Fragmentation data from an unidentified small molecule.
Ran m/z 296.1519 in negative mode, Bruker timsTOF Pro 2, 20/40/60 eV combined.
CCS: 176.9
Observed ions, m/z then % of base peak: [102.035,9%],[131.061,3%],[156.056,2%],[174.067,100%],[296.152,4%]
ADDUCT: [M-H]-
NEUTRAL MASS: 297.1590
PRECURSOR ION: C16H18N5O-
FRAGMENTS: 174.067 C9H8N3O-; 131.061 C8H7N2-; 102.035 C7H4N-
FORMULA: C16H19N5O
RDBE: 10
GROUPS: amide; aniline nitrogen; nitrile; benzene ring; imidazole
NAME: 2-[(4-cyanophenyl)amino]-N-[(1S)-1-(1H-imidazol-2-yl)-2-methylpropyl]acetamide
SMILES: CC(C)C(NC(=O)CNc1ccc(C#N)cc1)c1ncc[nH]1
